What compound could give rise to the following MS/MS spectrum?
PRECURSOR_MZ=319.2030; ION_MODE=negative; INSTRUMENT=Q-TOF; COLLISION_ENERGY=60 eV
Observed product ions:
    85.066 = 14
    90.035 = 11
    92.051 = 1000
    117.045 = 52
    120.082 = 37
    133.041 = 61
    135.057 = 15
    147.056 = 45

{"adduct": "[M-H]-", "neutral_mass": "320.2100", "precursor_ion": "C18H27N2O3-", "fragments": "147.056 C8H7N2O-; 133.041 C7H5N2O-; 120.082 C8H10N-; 117.045 C7H5N2-; 92.051 C6H6N-", "formula": "C18H28N2O3", "rdbe": "6", "smiles": "CC(C)(CNC(=O)c1cc[nH]c1C1CCC1)C1(O)CCOCC1", "name": "2-cyclobutyl-N-[2-(4-hydroxyoxan-4-yl)-2-methylpropyl]-1H-pyrrole-3-carboxamide"}
